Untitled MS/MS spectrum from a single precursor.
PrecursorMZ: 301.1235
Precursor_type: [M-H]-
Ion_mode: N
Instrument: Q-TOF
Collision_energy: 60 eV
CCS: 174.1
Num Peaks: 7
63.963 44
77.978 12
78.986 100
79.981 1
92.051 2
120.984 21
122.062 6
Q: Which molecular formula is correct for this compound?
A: C13H22N2O4S
Q: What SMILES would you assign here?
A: CC(C)(C)S(=O)(=O)CC(=O)NC1CC(=O)N(C2CC2)C1
